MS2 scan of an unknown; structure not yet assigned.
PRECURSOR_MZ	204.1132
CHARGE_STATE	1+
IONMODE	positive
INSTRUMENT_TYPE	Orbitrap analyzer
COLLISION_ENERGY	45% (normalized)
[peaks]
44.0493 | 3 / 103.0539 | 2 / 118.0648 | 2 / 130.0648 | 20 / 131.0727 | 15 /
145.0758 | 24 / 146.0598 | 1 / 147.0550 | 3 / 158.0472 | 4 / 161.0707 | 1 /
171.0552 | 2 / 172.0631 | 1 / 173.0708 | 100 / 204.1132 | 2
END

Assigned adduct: [M+H]+. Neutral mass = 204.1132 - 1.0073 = 203.1059 Da.
Formula: C11H13N3O | error +0.3 ppm | RDBE 7 | only hit within 5 ppm
Main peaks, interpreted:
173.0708 C10H9N2O+, loss of methylamine (CH5N)
158.0472 C9H6N2O+, loss of C2H8N
145.0758 C9H9N2+, loss of C2H5NO
Fragments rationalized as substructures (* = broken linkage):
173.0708 *C1Cc2cccc3[nH]c(=O)n(c23)C1
158.0472 *Cc1cccc2[nH]c(=O)n(C*)c12
Taken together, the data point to Sumanirole (C11H13N3O; C1(NC)Cc2cccc3[nH]c(=O)n(c23)C1).
